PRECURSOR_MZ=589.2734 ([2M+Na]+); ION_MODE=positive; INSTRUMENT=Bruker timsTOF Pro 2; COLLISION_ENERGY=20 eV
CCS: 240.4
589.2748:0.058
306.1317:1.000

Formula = C14H21NO5
Rdbe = 5
